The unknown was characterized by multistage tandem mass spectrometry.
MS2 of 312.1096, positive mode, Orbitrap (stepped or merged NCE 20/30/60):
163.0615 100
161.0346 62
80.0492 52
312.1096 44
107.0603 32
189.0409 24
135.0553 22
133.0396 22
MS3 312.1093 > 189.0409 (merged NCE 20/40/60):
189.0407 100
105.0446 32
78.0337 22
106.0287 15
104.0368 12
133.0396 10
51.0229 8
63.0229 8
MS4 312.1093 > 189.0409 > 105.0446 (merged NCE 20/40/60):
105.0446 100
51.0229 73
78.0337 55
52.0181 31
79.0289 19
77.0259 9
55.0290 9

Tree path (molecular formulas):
C15H14N5O3+ -(C7H9NO)-> C8H5N4O2+ -(C2N2O2)-> C6H5N2+
Adduct	[M+H]+
Formula	C15H13N5O3
Smiles	COc1ccc(NC(=O)Nc2ccc3[nH]nnc(=O)c3c2)cc1
